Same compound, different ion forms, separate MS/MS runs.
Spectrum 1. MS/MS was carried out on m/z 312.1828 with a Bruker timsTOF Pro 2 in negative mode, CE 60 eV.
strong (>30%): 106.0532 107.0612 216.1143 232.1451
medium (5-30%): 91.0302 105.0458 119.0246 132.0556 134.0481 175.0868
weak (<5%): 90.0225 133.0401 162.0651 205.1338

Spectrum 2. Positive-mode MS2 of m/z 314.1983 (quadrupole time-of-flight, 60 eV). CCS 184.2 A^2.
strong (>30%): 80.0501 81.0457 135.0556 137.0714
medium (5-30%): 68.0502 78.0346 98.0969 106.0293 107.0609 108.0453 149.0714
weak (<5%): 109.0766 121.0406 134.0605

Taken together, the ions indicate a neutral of 313.1901 from 312.1828 as [M-H]-, 313.1910 from 314.1983 as [M+H]+.
Empirical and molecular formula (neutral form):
C17H23N5O
Which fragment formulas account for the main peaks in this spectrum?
from the [M+H]+ precursor, 137.0714 C7H9N2O+, 135.0556 C7H7N2O+, 107.0609 C6H7N2+, 81.0457 C4H5N2+, 80.0501 C5H6N+
SMILES:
C1CN(C(=O)c2ccc(N(C)Cc3ncc[nH]3)nc2)CCC1C
